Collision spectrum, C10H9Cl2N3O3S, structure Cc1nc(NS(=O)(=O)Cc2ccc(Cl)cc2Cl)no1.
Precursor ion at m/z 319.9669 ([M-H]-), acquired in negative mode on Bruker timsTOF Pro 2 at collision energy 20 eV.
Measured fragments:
[319.9667, 59]; [262.9452, 18]; [222.9392, 63]; [158.9771, 100]; [97.0277, 5]
